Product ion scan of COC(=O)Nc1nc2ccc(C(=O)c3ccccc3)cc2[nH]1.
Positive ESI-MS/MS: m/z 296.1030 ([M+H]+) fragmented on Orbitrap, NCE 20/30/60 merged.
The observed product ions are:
strong (>30%): 264.0763 105.0331 296.1028 95.0487
medium (5-30%): 77.0382
weak (<5%): 186.0295 53.0383
